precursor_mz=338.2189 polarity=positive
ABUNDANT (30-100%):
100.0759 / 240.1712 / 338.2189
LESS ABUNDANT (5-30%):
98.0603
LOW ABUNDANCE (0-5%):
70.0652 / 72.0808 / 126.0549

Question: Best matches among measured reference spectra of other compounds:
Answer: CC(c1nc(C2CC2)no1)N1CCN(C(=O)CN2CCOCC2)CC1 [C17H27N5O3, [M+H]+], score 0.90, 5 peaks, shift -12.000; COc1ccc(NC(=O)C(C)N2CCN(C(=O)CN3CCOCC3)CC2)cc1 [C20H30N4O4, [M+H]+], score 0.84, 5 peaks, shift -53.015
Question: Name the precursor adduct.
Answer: [M+H]+
Question: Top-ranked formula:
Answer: C16H27N5O3
Question: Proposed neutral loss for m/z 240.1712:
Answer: C4H6N2O
Question: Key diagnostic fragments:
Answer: 100.0759 = methylene-morpholinium
Question: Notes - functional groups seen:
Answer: amide, tertiary amine, piperazine, morpholine
Question: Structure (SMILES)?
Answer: CCc1nnc(C(C)N2CCN(C(=O)CN3CCOCC3)CC2)o1
Question: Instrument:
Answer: Bruker timsTOF Pro 2
Question: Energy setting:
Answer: 20/40/60 eV combined
Question: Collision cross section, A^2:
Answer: 174.1
